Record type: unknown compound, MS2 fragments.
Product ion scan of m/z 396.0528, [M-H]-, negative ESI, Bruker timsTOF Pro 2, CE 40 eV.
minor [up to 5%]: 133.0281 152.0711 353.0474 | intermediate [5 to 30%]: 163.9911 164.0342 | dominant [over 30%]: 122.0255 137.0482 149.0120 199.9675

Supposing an [M-H]- ion, M works out to 396.0528 + 1.0073 = 397.0601 Da.
Candidates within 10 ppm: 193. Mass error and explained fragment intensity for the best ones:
C12H14ClF2N5O6 0.0 ppm, 100%
C11H14F3N7O2S2 -0.4 ppm, 100%
C11H14F2N5O7P +0.5 ppm, 100%
C17H17Cl2N3O4 +1.2 ppm, 100%
Parsimony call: C17H17Cl2N3O4 (+1.2 ppm, RDBE 10) beats C12H14ClF2N5O6, which covers the fragments equally but needs more heteroatom kinds.
Subformula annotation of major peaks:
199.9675 C8H4Cl2NO-, loss of C9H12N2O3
164.0342 C8H6NO3-, loss of C9H10Cl2N2O
163.9911 C8H3ClNO-, loss of C9H13ClN2O3
152.0711 C8H10NO2-, loss of C9H6Cl2N2O2
Substructure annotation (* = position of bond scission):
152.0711 *Nc1cc(OC)ccc1OC
Verdict: COc1ccc(OC)c(NC(=O)CNc2cc(C(N)=O)c(Cl)cc2Cl)c1 (formula C17H17Cl2N3O4).
